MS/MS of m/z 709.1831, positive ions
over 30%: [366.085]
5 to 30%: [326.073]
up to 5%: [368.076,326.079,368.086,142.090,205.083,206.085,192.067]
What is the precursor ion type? [2M+Na]+. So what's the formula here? C15H16F3N3OS. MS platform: Bruker timsTOF Pro 2. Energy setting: 60 eV. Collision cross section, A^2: 251.3.
